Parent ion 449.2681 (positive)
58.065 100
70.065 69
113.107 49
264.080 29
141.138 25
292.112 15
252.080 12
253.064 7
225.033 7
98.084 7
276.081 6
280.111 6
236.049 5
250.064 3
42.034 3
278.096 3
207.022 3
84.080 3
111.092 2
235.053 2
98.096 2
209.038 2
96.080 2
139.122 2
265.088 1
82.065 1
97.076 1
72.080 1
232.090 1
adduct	[M+H]+
neutral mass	448.2620
formula	C22H36N6O2S
smiles	CCOC(=O)c1sc2nc(CN(C)C)nc(N(C)CCCN3CCN(C)CC3)c2c1C
instrument	Orbitrap ID-X
collision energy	60% (normalized)
